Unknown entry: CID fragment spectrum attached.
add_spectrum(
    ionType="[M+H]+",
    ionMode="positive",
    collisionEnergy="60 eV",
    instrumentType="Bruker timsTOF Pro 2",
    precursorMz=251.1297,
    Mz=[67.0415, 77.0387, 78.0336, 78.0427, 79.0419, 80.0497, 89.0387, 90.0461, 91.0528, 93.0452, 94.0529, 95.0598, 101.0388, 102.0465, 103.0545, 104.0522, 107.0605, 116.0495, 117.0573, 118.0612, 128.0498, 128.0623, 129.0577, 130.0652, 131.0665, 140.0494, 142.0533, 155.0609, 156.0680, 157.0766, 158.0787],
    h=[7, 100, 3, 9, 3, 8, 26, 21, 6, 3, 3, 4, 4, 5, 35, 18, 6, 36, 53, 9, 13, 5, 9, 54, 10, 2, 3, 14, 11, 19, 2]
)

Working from [M+H]+: M = 251.1297 - 1.0073 = 250.1224 Da.
10 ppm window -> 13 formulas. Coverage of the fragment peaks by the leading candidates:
C12H15FN4O -2.3 ppm, 85%
C15H14N4 +2.3 ppm, 89%
C14H19ClN2 -5.0 ppm, 76%
Result: C15H14N4 explains the most MS/MS signal at +2.3 ppm, RDBE 11.
Formulas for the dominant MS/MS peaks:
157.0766 C10H9N2+, loss of C5H6N2
156.0680 C10H8N2+, loss of C5H7N2
155.0609 C10H7N2+, loss of C5H8N2
128.0498 C9H6N+, loss of C6H9N3
107.0605 C6H7N2+, loss of C9H8N2
80.0497 C5H6N+, loss of C10H9N3
77.0387 C6H5+, loss of C9H10N4; phenyl
Bond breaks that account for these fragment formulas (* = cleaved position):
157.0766 *Cc1ccn(-c2ccccc2)n1
156.0680 *Cc1ccn(-c2ccccc2)n1
155.0609 *Cc1ccn(-c2ccccc2)n1
107.0605 *CNc1cccnc1
Everything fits N-[(1-phenyl-1H-pyrazol-3-yl)methyl]pyridin-3-amine, C15H14N4, SMILES c1ccc(-n2ccc(CNc3cccnc3)n2)cc1.
